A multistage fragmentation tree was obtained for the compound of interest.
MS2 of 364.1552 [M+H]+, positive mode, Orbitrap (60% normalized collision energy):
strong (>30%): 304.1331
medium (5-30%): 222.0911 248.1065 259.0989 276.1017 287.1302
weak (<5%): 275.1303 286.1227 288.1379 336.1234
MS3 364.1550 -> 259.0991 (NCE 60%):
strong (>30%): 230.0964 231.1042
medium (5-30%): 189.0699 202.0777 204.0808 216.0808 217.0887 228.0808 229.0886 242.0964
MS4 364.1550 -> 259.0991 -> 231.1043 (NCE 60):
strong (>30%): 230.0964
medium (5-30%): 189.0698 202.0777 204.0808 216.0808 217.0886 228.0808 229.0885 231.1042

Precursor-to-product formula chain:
C22H22NO4+ -(C4H9O3)-> C18H13NO+ -(CO)-> C17H13N+
What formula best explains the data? C22H21NO4
Output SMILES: COC(=O)C(O)c1c(C)nc2ccccc2c1-c1ccc2c(c1)CCCO2
